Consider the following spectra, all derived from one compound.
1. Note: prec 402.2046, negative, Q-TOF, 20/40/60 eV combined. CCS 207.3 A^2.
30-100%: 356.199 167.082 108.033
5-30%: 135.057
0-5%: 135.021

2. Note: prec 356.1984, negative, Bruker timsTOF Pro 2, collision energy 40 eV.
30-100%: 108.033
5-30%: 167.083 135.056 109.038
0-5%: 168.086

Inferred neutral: 357.2064 from 402.2046 as [M+HCOO]-; 357.2057 from 356.1984 as [M-H]-
FORMULA	C20H27N3O3
FRAGMENTS	from the [M+HCOO]- precursor, 356.199 C20H26N3O3-; 167.082 C8H11N2O2-; 135.057 C7H7N2O-; 108.033 C5H4N2O-
SMILES	COCCn1cc(NC(=O)NC(CC(C)C)c2ccccc2)ccc1=O
NAME	3-[1-(2-methoxyethyl)-6-oxo-1,6-dihydropyridin-3-yl]-1-(3-methyl-1-phenylbutyl)urea
